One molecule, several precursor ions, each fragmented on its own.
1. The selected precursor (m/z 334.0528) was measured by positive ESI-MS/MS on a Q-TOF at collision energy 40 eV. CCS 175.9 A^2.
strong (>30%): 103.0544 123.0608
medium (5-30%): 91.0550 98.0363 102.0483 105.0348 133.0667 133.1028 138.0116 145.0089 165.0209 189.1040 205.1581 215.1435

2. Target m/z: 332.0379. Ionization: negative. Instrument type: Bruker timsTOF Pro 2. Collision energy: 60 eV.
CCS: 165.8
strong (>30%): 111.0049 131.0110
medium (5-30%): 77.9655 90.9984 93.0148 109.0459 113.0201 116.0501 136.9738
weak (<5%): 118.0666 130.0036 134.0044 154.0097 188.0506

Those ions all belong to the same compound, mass 333.0455 from 334.0528 as [M+H]+, 333.0452 from 332.0379 as [M-H]-.
Q: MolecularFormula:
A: C14H11F4NO2S
Q: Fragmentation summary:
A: from the [M+H]+ precursor, 123.0608 C8H8F+; 103.0544 C8H7+
Q: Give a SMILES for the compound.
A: O=S(=O)(NCCc1ccccc1F)c1ccc(F)c(F)c1F
